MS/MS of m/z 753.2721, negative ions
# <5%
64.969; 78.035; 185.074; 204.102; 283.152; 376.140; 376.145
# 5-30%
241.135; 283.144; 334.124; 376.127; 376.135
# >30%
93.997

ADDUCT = [2M-H]-
FORMULA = C18H23N3O4S
FRAGMENTS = 241.135 C15H17N2O-, 93.997 CH4NO2S-, 64.969 HO2S-
SMILES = CNS(=O)(=O)c1cc(C(=O)N2CCCCCC2c2ccncc2)c(C)o1
INSTRUMENT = Bruker timsTOF Pro 2
COLLISION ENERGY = 60 eV
CCS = 258.1
